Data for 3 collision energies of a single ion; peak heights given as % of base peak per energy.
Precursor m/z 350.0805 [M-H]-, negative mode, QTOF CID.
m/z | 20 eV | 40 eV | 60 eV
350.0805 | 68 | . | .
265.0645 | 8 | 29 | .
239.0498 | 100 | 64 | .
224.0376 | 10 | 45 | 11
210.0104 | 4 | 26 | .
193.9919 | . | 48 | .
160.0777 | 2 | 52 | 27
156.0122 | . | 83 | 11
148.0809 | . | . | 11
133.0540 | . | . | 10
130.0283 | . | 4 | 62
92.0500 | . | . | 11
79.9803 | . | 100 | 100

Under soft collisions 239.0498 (C10H11N2O3S-) leads; under hard collisions 79.9803 (H2NO2S-) leads.
Formula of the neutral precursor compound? C15H17N3O5S. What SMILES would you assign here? CN1C(=O)CC(NS(=O)(=O)c2cccc(C(=O)NC3CC3)c2)C1=O. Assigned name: N-cyclopropyl-3-[(1-methyl-2,5-dioxopyrrolidin-3-yl)sulfamoyl]benzamide.
